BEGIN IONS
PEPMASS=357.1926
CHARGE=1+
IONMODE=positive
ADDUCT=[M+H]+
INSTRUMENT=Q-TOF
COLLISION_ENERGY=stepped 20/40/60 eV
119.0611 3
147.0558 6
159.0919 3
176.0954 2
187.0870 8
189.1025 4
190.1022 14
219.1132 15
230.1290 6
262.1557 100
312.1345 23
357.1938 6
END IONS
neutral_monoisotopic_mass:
356.1848
Proposed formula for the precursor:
C19H25N4O3+
What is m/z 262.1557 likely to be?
C14H20N3O2+
Q: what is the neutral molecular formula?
C19H24N4O3
Which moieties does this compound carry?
amide, methoxy, pyridine, pyrrolidine
Name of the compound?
6-[(2S,4R)-4-methoxy-2-[(pyridin-3-yloxy)methyl]pyrrolidin-1-yl]-N,N-dimethylpyridine-3-carboxamide
SMILES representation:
COC1CC(COc2cccnc2)N(c2ccc(C(=O)N(C)C)cn2)C1
